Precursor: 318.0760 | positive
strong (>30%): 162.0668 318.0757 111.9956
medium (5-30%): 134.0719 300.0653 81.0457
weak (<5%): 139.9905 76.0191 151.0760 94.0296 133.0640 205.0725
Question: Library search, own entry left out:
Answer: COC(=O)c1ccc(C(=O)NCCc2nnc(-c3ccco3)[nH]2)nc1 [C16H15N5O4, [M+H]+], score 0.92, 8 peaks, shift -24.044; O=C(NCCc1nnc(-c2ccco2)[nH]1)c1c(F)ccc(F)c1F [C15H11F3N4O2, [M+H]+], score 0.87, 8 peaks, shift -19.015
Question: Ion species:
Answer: [M+H]+
Question: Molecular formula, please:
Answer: C14H12ClN5O2
Question: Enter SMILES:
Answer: c1ccnc(C(=O)NCCc2nnc(-c3ccco3)[nH]2)c1Cl
Question: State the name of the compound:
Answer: 3-chloro-N-{2-[5-(furan-2-yl)-4H-1,2,4-triazol-3-yl]ethyl}pyridine-2-carboxamide
Question: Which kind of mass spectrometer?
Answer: Bruker timsTOF Pro 2
Question: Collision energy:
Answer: 20/40/60 eV combined
Question: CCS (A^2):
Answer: 168.4
